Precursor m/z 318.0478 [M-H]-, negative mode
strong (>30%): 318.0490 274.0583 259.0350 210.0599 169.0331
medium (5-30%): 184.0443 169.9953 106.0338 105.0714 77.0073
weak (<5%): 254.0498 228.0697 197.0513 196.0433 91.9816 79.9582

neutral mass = 319.0548
formula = C12H17NO5S2
precursor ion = C12H16NO5S2-
fragments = 274.0583 C11H16NO3S2-, 210.0599 C10H12NO2S-, 169.0331 C8H9O2S-
groups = carboxylic acid, sulfonamide, benzene ring
smiles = Cc1c(S(=O)(=O)NCCS(C)=O)ccc(C)c1C(=O)O
instrument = Bruker timsTOF Pro 2
collision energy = 20/40/60 eV combined
ccs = 163.8
